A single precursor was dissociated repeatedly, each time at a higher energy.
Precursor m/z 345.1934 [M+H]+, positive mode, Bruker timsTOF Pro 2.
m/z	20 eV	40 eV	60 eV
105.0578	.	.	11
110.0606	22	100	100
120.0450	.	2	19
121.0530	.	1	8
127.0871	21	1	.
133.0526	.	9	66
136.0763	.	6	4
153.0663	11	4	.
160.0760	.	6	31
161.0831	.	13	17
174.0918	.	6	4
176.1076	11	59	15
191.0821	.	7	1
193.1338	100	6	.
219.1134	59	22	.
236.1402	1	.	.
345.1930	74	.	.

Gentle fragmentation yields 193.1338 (C11H17N2O+) as the main ion, while stronger fragmentation makes 110.0606 (C6H8NO+) the main ion.
FORMULA: C18H24N4O3
SMILES: c1cccc(N2CCC(NC(=O)NCc3nc(C)c(C)o3)C2)c1OC
